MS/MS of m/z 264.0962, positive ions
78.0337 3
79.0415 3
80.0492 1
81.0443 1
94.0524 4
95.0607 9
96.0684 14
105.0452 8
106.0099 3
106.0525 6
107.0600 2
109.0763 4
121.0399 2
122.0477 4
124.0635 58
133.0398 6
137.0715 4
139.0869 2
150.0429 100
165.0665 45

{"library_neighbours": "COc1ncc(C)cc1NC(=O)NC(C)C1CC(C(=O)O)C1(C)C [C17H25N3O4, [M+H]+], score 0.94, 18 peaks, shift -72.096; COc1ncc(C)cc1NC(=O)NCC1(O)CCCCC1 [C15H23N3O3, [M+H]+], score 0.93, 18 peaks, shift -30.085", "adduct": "[M+H]+", "formula": "C10H12F3N3O2", "groups": "methoxy; urea; pyridine; trifluoromethyl", "smiles": "COc1ncc(C)cc1NC(=O)NCC(F)(F)F", "name": "1-(2-methoxy-5-methylpyridin-3-yl)-3-(2,2,2-trifluoroethyl)urea", "instrument": "Bruker timsTOF Pro 2", "collision_energy": "40 eV", "ccs": "158.6"}
